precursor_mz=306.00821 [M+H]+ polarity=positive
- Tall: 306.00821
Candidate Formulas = C15H9Cl2NO2 (-0.3 ppm), C11H7ClF3N3S (+2.6 ppm), C10H12Cl2F3NS (-3.4 ppm), C11H10ClFNO4P (-3.5 ppm), C7H6F3NO9 (+4.8 ppm); 30 CHNOPSFCl formulas within 5 ppm
Formula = C15H9Cl2NO2
Instrument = Orbitrap ID-X
Collision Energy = NCE 20
